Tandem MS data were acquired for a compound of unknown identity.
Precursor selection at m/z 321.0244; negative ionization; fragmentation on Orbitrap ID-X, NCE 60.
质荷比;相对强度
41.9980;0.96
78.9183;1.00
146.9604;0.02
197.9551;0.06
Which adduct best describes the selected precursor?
[M-H]-
Empirical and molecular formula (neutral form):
C14H15BrN2O2
Key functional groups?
amide, lactam, benzene ring, aryl bromide
Candidate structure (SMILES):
O=C(NC1CC(=O)N(C2CC2)C1)c1ccc(Br)cc1
Annotated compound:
4-bromo-N-(1-cyclopropyl-5-oxopyrrolidin-3-yl)benzamide
